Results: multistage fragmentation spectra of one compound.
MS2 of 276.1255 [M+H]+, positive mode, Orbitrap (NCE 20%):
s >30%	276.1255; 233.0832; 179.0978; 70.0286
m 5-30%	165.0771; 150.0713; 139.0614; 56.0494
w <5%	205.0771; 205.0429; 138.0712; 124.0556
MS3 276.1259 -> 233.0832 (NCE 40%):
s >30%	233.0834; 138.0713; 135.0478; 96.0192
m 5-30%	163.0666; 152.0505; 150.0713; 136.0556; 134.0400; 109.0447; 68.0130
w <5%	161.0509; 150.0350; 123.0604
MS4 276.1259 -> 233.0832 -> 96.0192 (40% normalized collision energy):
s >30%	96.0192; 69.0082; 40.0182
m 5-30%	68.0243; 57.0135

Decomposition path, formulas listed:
C13H15FN5O+ -(C2H5N)-> C11H10FN4O+ -(C8H8FN)-> C3H2N3O+
{"formula": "C13H14FN5O", "smiles": "O=C(c1cn[nH]n1)N1CCN(c2ccc(F)cc2)CC1"}
